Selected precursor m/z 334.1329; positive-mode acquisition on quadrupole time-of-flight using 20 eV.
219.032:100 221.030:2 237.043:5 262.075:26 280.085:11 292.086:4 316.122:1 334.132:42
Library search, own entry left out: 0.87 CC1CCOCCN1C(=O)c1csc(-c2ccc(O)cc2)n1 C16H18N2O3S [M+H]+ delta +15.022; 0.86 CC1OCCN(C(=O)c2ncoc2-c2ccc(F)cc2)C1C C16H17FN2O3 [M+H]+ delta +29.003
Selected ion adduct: [M+H]+
Which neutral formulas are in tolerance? C9H18F3N5O5 (-1.1 ppm), C17H20ClN3O2 (+3.7 ppm), C12H26ClFNO4P (-4.7 ppm), C12H20ClF4N3O (+7.6 ppm); 56 CHNOPSFCl formulas within 10 ppm
Predicted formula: C17H20ClN3O2
Fragment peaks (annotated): 280.085 C13H15ClN3O2+; 262.075 C13H13ClN3O+; 219.032 C11H8ClN2O+
What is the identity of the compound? 4-[1-(2-chlorophenyl)-4-methyl-1H-pyrazole-3-carbonyl]-5-methyl-1,4-oxazepane
Which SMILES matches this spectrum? C(=O)(c1nn(-c2ccccc2Cl)cc1C)N1CCOCCC1C
